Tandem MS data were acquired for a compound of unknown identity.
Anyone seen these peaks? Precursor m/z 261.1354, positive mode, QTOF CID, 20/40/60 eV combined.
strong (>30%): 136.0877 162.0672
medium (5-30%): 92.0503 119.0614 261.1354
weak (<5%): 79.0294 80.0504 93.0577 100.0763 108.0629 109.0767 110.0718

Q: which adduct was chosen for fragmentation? [M+H]+. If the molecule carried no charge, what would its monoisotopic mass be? 260.1273. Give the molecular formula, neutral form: C13H16N4O2. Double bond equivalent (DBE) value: 8. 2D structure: C#CCC(CO)NC(=O)Nc1ccc(C2CC2)nn1.
